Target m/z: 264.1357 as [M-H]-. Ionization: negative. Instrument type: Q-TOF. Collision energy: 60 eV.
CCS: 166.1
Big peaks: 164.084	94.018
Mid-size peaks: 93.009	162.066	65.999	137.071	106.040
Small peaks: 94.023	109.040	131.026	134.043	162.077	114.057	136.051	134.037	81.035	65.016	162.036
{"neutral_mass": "265.1426", "precursor_ion": "C13H18N3O3-", "fragments": "164.084 C8H10N3O-; 162.066 C8H8N3O-; 94.018 C4H2N2O-; 93.009 C4HN2O-; 65.999 C3NO-", "formula": "C13H19N3O3", "rdbe": "6", "groups": "carboxylic acid; amide; pyrrolidine; pyrazole", "smiles": "CC(C)(C)n1cc(C(=O)N2CCCC2C(=O)O)cn1", "name": "(2R)-1-(1-tert-butyl-1H-pyrazole-4-carbonyl)pyrrolidine-2-carboxylic acid"}
